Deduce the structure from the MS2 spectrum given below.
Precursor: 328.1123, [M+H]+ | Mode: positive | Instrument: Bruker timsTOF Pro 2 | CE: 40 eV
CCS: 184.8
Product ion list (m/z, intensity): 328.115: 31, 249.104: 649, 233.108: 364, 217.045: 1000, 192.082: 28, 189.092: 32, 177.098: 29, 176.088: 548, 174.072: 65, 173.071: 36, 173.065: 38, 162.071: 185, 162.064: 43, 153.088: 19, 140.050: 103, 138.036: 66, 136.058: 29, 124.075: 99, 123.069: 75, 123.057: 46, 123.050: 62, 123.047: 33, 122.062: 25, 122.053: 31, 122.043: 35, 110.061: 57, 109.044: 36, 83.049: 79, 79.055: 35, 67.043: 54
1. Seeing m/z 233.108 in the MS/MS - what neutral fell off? CH5NO2S
2. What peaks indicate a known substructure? 109.044 = fluorobenzyl
3. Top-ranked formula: C14H18FN3O3S
4. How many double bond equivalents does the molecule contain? 7
5. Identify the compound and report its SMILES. CNS(=O)(=O)c1ccc(N2CCC3(CNC(=O)C3)C2)c(F)c1
